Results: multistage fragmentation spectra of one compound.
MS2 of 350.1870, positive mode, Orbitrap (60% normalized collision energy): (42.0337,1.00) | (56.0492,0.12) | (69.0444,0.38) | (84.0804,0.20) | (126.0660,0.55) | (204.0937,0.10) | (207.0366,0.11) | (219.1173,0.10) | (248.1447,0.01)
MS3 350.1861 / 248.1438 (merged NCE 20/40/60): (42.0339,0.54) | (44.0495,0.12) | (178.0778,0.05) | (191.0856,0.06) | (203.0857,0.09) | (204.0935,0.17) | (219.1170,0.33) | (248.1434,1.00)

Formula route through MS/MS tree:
C21H24N3O2+, minus C3H6N2O2 gives C18H18N+
Adduct: [M+H]+
Formula: C21H23N3O2
Smiles: Cc1noc(CN2CCC(O)(c3ccc(-c4ccccc4)cc3)CC2)n1
